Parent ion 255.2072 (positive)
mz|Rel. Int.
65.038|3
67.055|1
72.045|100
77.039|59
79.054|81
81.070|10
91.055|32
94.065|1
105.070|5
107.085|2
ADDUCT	[M+H]+
NEUTRAL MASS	254.1994
FORMULA	C14H26N2O2
FRAGMENTS	79.054 C6H7+; 77.039 C6H5+; 72.045 C3H6NO+
SMILES	CCOC1CC(N(C)C(=O)N(C)C)C12CCCC2
INSTRUMENT	Bruker timsTOF Pro 2
COLLISION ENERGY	60 eV
CCS	157.6
